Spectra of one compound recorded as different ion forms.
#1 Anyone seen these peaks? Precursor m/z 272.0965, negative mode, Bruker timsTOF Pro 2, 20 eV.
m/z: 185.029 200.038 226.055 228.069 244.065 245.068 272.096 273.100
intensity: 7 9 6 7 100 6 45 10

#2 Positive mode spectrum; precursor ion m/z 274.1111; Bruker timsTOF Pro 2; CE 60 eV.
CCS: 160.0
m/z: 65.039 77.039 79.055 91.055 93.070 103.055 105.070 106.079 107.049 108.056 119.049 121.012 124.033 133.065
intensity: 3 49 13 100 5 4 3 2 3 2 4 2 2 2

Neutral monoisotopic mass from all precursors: 273.1038 from 272.0965 as [M-H]-, 273.1038 from 274.1111 as [M+H]+.
- Neutral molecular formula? C12H19NO4S
- Determine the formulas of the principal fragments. from the [M+H]+ precursor, 119.049 C8H7O+, 103.055 C8H7+, 93.070 C7H9+, 91.055 C7H7+, 77.039 C6H5+
- Report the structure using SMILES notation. CCOc1cc(C)c(C)cc1S(=O)(=O)NCCO
